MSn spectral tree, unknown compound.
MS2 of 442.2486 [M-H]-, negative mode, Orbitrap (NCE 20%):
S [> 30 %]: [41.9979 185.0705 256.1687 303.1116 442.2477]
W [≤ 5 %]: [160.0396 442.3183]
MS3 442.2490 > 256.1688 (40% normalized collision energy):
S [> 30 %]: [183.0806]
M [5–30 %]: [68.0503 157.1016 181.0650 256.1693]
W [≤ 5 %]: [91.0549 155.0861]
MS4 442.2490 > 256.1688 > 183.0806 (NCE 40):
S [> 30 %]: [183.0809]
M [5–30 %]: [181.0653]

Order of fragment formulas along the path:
C28H32N3O2- -(C11H10N2O)-> C17H22NO- -(C4H11N)-> C13H11O-
- Assigned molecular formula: C28H33N3O2
- Which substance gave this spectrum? EiM08-30567
- In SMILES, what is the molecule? CCCCN1C(=O)c2ccccc2C(C(=O)NCCc2c[nH]c3ccccc23)C12CCCC2
